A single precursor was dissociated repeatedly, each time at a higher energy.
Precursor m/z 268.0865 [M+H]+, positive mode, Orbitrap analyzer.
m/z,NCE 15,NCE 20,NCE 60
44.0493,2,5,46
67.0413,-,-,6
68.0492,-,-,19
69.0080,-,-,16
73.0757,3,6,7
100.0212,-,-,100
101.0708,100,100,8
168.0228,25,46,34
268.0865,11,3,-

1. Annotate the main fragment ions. 168.0228 C6H6N3OS+, 101.0708 C4H9N2O+, 69.0080 C2HN2O+, 68.0492 C4H6N+, 44.0493 C2H6N+
2. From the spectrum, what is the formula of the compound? C10H13N5O2S
3. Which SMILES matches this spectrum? O=C(Nc1nc(C2CC2)ns1)NC1CCNC1=O
4. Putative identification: 1-(3-cyclopropyl-1,2,4-thiadiazol-5-yl)-3-(2-oxopyrrolidin-3-yl)urea
